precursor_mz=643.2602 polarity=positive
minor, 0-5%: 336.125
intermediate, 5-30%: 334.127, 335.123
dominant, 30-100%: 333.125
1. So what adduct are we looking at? [2M+Na]+
2. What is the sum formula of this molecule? C15H22N2O3S
3. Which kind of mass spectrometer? Bruker timsTOF Pro 2
4. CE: stepped 20/40/60 eV
5. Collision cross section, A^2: 258.4
